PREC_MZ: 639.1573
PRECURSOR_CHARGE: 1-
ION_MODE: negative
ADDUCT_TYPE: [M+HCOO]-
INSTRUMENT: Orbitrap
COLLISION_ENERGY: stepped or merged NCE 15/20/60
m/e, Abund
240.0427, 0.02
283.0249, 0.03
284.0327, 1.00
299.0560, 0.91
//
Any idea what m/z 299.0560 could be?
C16H11O6-
What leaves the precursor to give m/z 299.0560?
C12H20O11
Formula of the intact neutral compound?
C27H30O15
NP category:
Shikimates and Phenylpropanoids; Isoflavonoids; Isoflavones
Suggested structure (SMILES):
O1C(COC2OCC(O)C(O)C2O)C(O)C(O)C(O)C1Oc1cc2occ(-c3ccc(O)cc3)c(=O)c2c(O)c1OC
Which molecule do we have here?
Tectorigenin 7-O-xylosylglucoside
